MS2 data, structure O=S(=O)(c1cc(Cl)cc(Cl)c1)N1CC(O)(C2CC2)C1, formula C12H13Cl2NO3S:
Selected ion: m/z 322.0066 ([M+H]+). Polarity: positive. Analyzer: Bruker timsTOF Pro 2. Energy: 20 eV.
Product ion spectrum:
++ (5–30 %):
144.9608 322.0072
+++ (> 30 %):
67.0542 94.0656 95.0728 192.9284 208.9233 237.9493 303.9969
Collision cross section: 168.8
